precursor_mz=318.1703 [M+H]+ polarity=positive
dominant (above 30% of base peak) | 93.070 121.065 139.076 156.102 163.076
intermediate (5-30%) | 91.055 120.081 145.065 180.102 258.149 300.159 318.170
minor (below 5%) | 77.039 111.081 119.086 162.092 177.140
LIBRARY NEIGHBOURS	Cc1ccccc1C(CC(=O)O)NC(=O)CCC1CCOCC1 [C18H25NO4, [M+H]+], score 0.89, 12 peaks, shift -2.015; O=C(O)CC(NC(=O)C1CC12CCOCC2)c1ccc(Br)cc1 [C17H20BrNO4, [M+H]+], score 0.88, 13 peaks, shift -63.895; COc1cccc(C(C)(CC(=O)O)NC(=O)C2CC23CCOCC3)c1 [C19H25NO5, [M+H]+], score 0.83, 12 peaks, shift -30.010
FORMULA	C18H23NO4
NAME	3-(2-methylphenyl)-3-({6-oxaspiro[2.5]octan-1-yl}formamido)propanoic acid
SMILES	Cc1ccccc1C(CC(=O)O)NC(=O)C1CC12CCOCC2
INSTRUMENT	Bruker timsTOF Pro 2
COLLISION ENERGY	20 eV
CCS	176.3
